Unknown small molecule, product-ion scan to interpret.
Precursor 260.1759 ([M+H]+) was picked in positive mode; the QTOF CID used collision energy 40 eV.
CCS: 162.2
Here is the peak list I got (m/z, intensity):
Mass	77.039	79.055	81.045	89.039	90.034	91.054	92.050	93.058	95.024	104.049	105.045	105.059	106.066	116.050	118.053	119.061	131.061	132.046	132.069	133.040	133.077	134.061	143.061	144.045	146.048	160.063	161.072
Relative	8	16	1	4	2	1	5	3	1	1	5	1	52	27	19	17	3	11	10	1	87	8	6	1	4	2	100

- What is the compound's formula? C15H21N3O
- Canonical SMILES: Cc1ccc(-c2n[nH]cc2CNCC2(C)CCC2)o1
- Library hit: [(1-methylcyclobutyl)methyl]({[3-(5-methylfuran-2-yl)-1H-pyrazol-4-yl]methyl})amine
